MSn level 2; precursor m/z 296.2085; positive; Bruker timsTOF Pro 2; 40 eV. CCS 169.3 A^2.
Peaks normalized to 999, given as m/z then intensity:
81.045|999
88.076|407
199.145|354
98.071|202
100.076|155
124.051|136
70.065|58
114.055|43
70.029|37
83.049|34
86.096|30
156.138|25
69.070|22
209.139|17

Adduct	[M+H]+
Formula	C14H25N5O2
Smiles	CC(C)C(CNC(=O)NCc1cc[nH]n1)N1CCOCC1
